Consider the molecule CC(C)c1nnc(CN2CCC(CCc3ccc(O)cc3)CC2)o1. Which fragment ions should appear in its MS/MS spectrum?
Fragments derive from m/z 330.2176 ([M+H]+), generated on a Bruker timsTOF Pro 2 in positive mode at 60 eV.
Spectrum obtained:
mass <- c(70.065, 77.038, 79.054, 107.049, 112.112, 133.065)
i <- c(5, 9, 3, 100, 2, 2)
CCS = 193.9
